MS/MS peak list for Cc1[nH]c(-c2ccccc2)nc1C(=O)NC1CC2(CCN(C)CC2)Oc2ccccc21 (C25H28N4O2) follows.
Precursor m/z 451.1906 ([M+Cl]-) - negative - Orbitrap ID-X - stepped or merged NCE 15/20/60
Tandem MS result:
above 30% of base peak | 120.045, 415.214
5-30% | 93.034, 118.029, 157.077, 200.082
